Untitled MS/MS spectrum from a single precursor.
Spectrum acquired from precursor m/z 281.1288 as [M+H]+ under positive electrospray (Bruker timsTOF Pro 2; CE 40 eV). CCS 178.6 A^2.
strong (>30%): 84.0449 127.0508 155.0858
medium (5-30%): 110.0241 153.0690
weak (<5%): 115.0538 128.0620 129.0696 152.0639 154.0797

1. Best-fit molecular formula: C17H16N2O2
2. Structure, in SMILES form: Cc1ncoc1C(=O)NC(C)c1ccc2ccccc2c1
